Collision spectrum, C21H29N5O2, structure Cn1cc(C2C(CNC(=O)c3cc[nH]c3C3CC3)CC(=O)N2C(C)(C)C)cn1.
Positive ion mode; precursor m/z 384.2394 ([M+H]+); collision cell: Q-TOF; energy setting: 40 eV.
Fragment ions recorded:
77.039 (4, C6H5+), 79.055 (8), 96.045 (2, C5H6NO+), 106.066 (100, C7H8N+), 121.077 (14, C7H9N2+), 133.077 (9, C8H9N2+), 134.061 (98, C8H8NO+), 135.093 (5, C8H11N2+), 149.071 (7, C8H9N2O+), 150.103 (3, C8H12N3+), 161.072 (26, C9H9N2O+), 166.098 (22, C8H12N3O+), 178.098 (73, C9H12N3O+), 222.161 (28, C12H20N3O+), 234.160 (2, C13H20N3O+)
